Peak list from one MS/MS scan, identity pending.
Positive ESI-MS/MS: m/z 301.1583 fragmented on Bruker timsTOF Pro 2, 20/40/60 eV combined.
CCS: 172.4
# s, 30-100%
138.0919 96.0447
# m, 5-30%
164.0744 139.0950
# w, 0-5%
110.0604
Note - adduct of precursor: [M+H]+
Determine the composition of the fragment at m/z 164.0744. C6H14NO2S+
Write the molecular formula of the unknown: C14H24N2O3S
Write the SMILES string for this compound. N1(Cc2oc(CCC)nc2C)CCC(CS(C)(=O)=O)C1
